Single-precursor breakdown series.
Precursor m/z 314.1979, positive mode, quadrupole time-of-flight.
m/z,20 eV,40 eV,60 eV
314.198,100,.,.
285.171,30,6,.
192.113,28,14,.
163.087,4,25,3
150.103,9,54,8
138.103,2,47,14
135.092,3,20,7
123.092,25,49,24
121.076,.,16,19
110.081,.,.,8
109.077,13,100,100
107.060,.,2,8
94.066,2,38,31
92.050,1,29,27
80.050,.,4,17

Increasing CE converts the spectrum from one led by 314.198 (C17H24N5O+) to one led by 109.077 (C6H9N2+).
Adduct	[M+H]+
Fragments	285.171 C16H21N4O+; 192.113 C10H14N3O+; 163.087 C9H11N2O+; 150.103 C8H12N3+; 138.103 C7H12N3+; 135.092 C8H11N2+; 123.092 C7H11N2+; 121.076 C7H9N2+
Formula	C17H23N5O
Smiles	Cc1c(C2CNCC2C(=O)N(C)Cc2cccnc2)cnn1C
